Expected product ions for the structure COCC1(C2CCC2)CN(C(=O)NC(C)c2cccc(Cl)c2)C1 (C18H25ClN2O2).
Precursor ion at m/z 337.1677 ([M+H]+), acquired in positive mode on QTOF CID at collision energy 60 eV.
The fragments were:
- above 30% of base peak: 77.039 [C6H5+] 103.055 [C8H7+] 139.031 [C8H8Cl+]
- 5-30%: 79.054 [C6H7+] 91.054 [C7H7+] 95.086 [C7H11+]
- below 5%: 67.055 [C5H7+] 102.047 [C8H6+]
Collision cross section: 184.5
